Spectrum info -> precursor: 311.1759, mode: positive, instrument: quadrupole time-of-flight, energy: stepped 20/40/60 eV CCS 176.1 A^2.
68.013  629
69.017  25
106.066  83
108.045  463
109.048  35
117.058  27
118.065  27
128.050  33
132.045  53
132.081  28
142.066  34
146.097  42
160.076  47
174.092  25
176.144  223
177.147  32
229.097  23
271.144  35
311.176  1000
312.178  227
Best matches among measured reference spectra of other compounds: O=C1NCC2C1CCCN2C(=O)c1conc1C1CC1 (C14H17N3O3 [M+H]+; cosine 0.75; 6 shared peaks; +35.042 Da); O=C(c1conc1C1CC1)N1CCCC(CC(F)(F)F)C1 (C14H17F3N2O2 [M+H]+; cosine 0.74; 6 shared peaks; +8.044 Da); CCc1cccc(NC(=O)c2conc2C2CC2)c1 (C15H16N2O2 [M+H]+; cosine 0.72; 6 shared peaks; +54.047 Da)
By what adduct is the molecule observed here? [M+H-NH3]+
Best-fit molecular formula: C19H25N3O2
Major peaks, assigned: 176.144 C12H18N+, 132.045 C8H6NO+, 108.045 C6H6NO+, 106.066 C7H8N+, 68.013 C3H2NO+
Q: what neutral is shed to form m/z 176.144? C7H5NO2
2D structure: CCC1(CC)CN(C(=O)c2cc(C(C)(C)N)no2)c2ccccc21
